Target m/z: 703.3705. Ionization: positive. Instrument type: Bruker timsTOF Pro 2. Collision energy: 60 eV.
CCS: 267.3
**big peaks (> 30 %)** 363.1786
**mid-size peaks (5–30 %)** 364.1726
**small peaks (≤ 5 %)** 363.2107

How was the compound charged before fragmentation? [2M+Na]+. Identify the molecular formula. C19H24N4O2. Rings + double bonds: 10.
